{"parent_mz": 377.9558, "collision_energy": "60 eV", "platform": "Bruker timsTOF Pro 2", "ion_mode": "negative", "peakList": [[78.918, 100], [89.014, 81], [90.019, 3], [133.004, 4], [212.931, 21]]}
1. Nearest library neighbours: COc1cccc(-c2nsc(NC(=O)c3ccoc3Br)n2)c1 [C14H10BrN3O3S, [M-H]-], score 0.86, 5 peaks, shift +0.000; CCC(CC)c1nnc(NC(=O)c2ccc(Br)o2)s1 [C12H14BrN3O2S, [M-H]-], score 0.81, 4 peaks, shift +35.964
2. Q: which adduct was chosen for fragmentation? [M-H]-
3. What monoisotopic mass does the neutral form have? 378.9626
4. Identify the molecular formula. C14H10BrN3O3S
5. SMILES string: COc1ccc(-c2nsc(NC(=O)c3ccoc3Br)n2)cc1
